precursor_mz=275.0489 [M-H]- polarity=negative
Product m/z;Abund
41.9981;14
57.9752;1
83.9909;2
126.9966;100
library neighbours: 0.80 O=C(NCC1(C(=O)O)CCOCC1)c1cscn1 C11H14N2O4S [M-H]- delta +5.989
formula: C13H12N2O3S
fragments: 126.9966 C4H3N2OS-; 41.9981 CNO-
smiles: O=C(NCC(C(=O)O)c1ccccc1)c1cscn1
instrument: Orbitrap ID-X
collision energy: NCE 15%
